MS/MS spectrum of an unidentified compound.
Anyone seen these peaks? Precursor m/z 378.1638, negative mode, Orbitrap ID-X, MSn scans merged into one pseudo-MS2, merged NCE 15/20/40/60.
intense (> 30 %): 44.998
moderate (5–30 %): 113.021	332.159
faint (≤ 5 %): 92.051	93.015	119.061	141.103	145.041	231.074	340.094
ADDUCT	[M+HCOO]-
FORMULA	C18H21F2N3O
SMILES	CC(C)(C)NC(=O)N1CCn2cccc2C1c1ccc(F)c(F)c1
